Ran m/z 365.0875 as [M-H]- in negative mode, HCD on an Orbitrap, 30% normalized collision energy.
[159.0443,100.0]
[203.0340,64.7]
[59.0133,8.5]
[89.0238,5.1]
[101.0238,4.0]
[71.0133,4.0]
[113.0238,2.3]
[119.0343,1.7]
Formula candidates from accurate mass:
C17H17F2N2O3P (+0.8 ppm), C17H18O9 (-0.8 ppm), C10H15FN6O8 (+3.4 ppm), C16H16F2N4O2S (-3.9 ppm), C14H19FO10 (-4.0 ppm); 70 CHNOPSFCl formulas within 5 ppm
Which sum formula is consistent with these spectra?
C17H18O9
Formula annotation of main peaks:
203.0340 C11H7O4-, 159.0443 C10H7O2-, 59.0133 C2H3O2-
Which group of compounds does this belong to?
Organooxygen compounds
Structure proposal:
O=C(O)C=Cc1cc2ccoc2cc1OC1OC(CO)C(O)C(O)C1O
Which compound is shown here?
Psoralenoside
Source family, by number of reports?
Fabaceae
